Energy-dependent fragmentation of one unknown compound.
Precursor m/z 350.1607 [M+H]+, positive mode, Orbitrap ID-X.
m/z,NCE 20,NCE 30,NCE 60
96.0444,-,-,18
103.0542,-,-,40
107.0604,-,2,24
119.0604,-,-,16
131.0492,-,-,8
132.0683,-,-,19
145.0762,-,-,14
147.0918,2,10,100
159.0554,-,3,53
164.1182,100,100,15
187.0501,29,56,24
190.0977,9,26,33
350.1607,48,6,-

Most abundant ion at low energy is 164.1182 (C9H14N3+); at high energy it is 147.0918 (C9H11N2+).
Write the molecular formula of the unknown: C19H19N5O2. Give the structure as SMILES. O=C(Cc1n[nH]c(=O)c2ccccc12)NC1CCN(c2ccccn2)C1.
